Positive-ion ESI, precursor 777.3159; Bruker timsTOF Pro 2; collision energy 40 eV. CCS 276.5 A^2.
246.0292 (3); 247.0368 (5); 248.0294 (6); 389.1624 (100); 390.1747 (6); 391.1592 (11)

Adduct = [2M+H]+
Formula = C21H25ClN2O3
